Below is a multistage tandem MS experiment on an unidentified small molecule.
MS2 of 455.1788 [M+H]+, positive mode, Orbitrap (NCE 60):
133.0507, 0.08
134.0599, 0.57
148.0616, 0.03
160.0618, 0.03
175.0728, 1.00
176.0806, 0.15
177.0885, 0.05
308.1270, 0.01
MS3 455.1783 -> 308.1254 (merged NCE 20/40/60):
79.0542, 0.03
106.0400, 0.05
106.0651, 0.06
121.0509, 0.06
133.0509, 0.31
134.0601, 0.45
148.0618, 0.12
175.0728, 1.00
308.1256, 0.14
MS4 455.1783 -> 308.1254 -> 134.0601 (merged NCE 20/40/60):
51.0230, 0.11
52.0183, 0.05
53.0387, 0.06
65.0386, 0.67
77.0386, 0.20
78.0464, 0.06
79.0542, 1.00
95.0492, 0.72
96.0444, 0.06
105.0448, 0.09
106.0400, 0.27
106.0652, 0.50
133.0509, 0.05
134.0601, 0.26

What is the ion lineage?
C20H23N8O5+ -(C5H9NO4)-> C15H14N7O+ -(C7H6N6)-> C8H8NO+
- Formula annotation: C20H22N8O5
- Chemical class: Organic acids and derivatives > Carboxylic acids and derivatives > Amino acids, peptides, and analogues
- Putative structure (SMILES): CN(Cc1cnc2nc(N)nc(N)c2n1)c1ccc(C(=O)NC(CCC(=O)O)C(=O)O)cc1
- Name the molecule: methotrexate
